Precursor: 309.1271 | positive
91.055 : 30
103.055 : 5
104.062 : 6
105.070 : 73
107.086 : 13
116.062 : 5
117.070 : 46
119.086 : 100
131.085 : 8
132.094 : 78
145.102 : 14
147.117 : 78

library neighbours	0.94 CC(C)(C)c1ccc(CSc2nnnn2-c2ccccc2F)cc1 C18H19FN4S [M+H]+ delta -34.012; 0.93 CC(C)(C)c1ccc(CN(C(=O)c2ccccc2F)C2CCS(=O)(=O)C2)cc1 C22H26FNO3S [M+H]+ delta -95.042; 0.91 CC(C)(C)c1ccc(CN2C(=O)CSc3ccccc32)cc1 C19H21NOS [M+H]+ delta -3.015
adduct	[M+H]+
neutral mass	308.1195
candidate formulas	C8H20N8OS2 (-1.1 ppm), C15H20N2O3S (+1.2 ppm), C7H19ClF2N6O3 (+7.5 ppm); 43 CHNOPSFCl formulas within 10 ppm
formula	C15H20N2O3S
fragments	147.117 C11H15+; 145.102 C11H13+; 132.094 C10H12+; 131.085 C10H11+; 91.055 C7H7+
smiles	Cc1ccc(C(C)(C)C)cc1S(=O)(=O)Nc1cnoc1C
name	5-tert-butyl-2-methyl-N-(5-methyl-1,2-oxazol-4-yl)benzene-1-sulfonamide
instrument	Bruker timsTOF Pro 2
collision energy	40 eV
ccs	178.0
